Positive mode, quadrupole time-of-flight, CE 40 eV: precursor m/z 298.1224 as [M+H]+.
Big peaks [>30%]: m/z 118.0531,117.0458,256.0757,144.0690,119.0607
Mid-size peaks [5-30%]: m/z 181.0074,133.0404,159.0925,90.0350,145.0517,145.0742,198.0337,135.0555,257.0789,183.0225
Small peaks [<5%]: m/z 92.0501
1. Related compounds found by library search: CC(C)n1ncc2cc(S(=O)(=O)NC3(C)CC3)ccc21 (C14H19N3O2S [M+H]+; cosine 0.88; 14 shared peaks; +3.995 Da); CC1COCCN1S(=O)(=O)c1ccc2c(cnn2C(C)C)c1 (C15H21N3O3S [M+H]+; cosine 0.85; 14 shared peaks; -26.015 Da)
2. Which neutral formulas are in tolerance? C13H19N3O3S (+1.4 ppm), C10H20FN3O4S (-2.5 ppm), C12H21ClFNO4 (+2.7 ppm), C13H16FN3O4 (+8.9 ppm); 32 CHNOPSFCl formulas within 10 ppm
3. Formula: C13H19N3O3S
4. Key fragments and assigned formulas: 256.0757 C10H14N3O3S+; 198.0337 C7H8N3O2S+; 181.0074 C7H5N2O2S+; 159.0925 C10H11N2+; 144.0690 C9H8N2+; 119.0607 C7H7N2+; 118.0531 C7H6N2+; 117.0458 C7H5N2+
5. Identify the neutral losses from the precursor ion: C3H6 (propene) to 256.0757
6. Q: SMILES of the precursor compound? CC(O)CNS(=O)(=O)c1ccc2c(cnn2C(C)C)c1
7. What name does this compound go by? N-[(2R)-2-hydroxypropyl]-1-(propan-2-yl)-1H-indazole-5-sulfonamide
